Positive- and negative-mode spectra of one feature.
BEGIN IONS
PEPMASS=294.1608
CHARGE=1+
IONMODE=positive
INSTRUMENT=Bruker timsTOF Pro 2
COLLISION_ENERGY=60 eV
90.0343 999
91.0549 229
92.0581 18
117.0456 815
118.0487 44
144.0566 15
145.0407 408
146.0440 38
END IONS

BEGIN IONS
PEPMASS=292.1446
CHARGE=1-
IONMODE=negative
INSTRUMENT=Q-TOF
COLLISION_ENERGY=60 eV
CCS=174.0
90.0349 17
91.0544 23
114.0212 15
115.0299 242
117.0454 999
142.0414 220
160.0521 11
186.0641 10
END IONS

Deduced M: 293.1535 from 294.1608 as [M+H]+; 293.1519 from 292.1446 as [M-H]-.
Formula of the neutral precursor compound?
C18H19N3O
Major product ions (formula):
from the [M-H]- precursor, 142.0414 C8H4N3-; 117.0454 C7H5N2-; 115.0299 C7H3N2-
Enter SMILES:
c1ccccc1CC(CC)NC(=O)c1cccc2cn[nH]c12
